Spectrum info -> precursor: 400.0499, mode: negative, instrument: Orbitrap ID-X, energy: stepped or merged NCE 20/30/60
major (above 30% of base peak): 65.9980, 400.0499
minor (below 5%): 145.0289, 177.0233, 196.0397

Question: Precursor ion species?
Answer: [M-H]-
Question: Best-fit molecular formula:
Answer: C20H11N5O3S
Question: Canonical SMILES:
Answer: C(=C1C(=N)N2N=C(c3ccncc3)SC2=NC1=O)c1coc2ccccc2c1=O
